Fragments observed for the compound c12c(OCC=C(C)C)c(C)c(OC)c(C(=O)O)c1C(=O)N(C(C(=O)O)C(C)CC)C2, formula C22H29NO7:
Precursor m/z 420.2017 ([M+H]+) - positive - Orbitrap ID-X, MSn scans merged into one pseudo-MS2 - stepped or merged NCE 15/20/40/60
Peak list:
420.202 10
352.139 40
334.129 100
288.123 3
234.076 4
232.061 6
222.076 6
220.061 24
204.066 7
192.066 3
104.049 5
69.070 4
